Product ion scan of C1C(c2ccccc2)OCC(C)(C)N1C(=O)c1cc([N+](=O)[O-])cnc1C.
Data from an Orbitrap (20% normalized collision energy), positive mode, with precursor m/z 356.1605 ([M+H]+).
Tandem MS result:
Abundant (above 30% of base peak): 190.1227 [C12H16NO+] 356.1599 [C19H22N3O4+] | Less abundant (5-30%): 121.0648 [C8H9O+] 124.0632 [C6H8N2O+] 165.0295 [C7H5N2O3+] 167.0452 [C7H7N2O3+] 188.1070 [C12H14NO+] 284.1032 [C15H14N3O3+] | Low abundance (below 5%): 192.1382 [C12H18NO+] 241.0972 268.1333
